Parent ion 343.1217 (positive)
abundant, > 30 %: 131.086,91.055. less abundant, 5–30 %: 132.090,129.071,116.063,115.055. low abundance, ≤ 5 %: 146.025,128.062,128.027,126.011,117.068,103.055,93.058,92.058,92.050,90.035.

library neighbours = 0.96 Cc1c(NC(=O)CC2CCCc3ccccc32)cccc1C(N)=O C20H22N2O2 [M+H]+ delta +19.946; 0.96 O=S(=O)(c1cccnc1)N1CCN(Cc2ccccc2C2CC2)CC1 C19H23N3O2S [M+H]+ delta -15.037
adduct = [M+H]+
candidate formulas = C15H12F2N8 (-2.6 ppm), C19H19ClN2O2 (+2.7 ppm), C13H14N10S (+6.0 ppm); 77 CHNOPSFCl formulas within 10 ppm
formula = C19H19ClN2O2
fragments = 131.086 C10H11+, 129.071 C10H9+, 128.062 C10H8+, 128.027 C6H7ClN+, 126.011 C6H5ClN+, 116.063 C9H8+, 115.055 C9H7+, 91.055 C7H7+
diagnostic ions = 91.055 = benzyl/tropylium
rdbe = 11
groups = amide, benzene ring, aryl chloride
name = N-[2-chloro-5-(methylcarbamoyl)phenyl]-1,2,3,4-tetrahydronaphthalene-1-carboxamide
smiles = CNC(=O)c1ccc(Cl)c(NC(=O)C2CCCc3ccccc32)c1
instrument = Bruker timsTOF Pro 2
collision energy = 60 eV
ccs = 185.1
